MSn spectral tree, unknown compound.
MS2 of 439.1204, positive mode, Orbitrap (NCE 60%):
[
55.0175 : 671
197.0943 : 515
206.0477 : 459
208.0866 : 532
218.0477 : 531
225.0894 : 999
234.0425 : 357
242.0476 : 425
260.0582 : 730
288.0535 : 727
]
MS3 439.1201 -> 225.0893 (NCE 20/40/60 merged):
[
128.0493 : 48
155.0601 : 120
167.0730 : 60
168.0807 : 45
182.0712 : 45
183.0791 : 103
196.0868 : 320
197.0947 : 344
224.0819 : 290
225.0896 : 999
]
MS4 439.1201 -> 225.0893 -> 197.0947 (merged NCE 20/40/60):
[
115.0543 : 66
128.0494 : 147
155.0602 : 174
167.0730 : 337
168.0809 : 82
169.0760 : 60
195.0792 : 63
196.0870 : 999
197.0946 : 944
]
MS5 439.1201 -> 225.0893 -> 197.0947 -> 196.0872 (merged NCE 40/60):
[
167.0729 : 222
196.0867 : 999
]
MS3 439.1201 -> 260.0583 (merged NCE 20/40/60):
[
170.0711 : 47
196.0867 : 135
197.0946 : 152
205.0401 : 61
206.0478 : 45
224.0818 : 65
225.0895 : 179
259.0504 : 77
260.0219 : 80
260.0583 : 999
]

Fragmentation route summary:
C19H24ClN4O4S+ -(C6H13NO3S)-> C13H11ClN3O+
1. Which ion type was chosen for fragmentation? [M+H]+
2. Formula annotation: C19H23ClN4O4S
3. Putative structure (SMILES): Cc1nn2c(c1-c1ccc(Cl)c(S(=O)(=O)NCCC(C)C)c1)NC(=O)CCC2=O
